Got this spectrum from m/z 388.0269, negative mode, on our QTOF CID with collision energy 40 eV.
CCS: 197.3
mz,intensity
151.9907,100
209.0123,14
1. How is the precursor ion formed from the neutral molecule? [M-H]-
2. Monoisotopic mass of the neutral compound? 389.0334
3. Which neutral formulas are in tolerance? C14H14ClF2N5S2 (-1.4 ppm), C18H13Cl2N3O3 (+2.0 ppm), C19H5F2N5O3 (-4.8 ppm), C17H10ClF2N5S (+7.3 ppm); 191 CHNOPSFCl formulas within 10 ppm
4. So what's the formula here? C18H13Cl2N3O3
5. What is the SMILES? c1ccc(-c2cc(C(=O)Nc3cc(C(=O)NC)ccc3Cl)on2)cc1Cl
